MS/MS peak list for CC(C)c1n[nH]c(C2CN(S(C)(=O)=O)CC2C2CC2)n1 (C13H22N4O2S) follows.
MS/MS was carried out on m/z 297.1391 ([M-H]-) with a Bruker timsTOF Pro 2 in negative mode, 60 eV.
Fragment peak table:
LARGE (> 30 %)	160.088,174.104,176.119
MEDIUM (5–30 %)	123.080,136.088,161.095,203.129,219.160
